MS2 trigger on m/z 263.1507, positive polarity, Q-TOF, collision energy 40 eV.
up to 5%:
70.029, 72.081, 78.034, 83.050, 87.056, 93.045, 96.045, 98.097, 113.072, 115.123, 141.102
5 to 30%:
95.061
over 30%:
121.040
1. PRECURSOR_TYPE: [M+H]+
2. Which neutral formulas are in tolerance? C13H18N4O2 (+1.7 ppm), C10H19FN4O3 (-2.7 ppm), C8H19ClN8 (+5.0 ppm), C12H23ClN2O2 (-5.3 ppm); 8 CHNOPSFCl formulas within 10 ppm
3. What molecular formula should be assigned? C13H18N4O2
4. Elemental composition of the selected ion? C13H19N4O2+
5. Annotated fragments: 121.040 C6H5N2O+, 95.061 C5H7N2+, 87.056 C3H7N2O+
6. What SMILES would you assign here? c1cnccc1NC(=O)N1CCNC(=O)C1C(C)C
